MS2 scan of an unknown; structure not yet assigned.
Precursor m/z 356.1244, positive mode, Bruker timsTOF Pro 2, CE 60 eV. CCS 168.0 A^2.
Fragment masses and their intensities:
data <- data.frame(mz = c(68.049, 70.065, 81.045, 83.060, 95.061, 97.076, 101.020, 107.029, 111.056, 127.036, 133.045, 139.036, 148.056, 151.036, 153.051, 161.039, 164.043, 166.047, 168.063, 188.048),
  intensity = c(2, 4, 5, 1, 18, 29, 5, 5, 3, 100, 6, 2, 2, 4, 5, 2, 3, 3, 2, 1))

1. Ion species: [M+H]+
2. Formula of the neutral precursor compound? C16H19F2N3O2S
3. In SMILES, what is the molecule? c1(CC2CCCN2S(=O)(=O)c2c(C)cnn2C)cc(F)ccc1F
